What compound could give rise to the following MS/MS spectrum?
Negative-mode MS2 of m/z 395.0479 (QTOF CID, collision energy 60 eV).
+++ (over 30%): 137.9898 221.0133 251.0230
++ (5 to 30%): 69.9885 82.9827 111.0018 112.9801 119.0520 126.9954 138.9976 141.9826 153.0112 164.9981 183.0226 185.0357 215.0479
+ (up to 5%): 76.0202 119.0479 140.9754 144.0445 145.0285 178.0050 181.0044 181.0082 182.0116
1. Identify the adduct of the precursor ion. [M-H]-
2. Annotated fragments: 138.9976 C5H3N2OS-, 137.9898 C5H2N2OS-, 112.9801 C5H2ClO-
3. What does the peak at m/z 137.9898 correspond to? C5H2N2OS-
4. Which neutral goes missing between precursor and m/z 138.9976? C12H13ClO4
5. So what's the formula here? C17H17ClN2O5S
6. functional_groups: ester, amide, benzene ring, thiazole, aryl chloride
7. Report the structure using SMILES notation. CCOC(=O)Cc1csc(NC(=O)c2cc(Cl)c3c(c2)OCCCO3)n1
